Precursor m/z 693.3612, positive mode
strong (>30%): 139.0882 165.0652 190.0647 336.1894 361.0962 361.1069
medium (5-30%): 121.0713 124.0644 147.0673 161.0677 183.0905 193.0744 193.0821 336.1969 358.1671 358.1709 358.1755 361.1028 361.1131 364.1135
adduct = [2M+Na]+
formula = C17H25N3O4
precursor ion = C34H50N6NaO8+
fragments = 165.0652 C8H9N2O2+; 139.0882 C7H11N2O+
groups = carboxylic acid; methoxy; urea; pyridine
smiles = COc1ncc(C)cc1NC(=O)NC(C)C1CC(C(=O)O)C1(C)C
instrument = Bruker timsTOF Pro 2
collision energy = 60 eV
ccs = 260.0
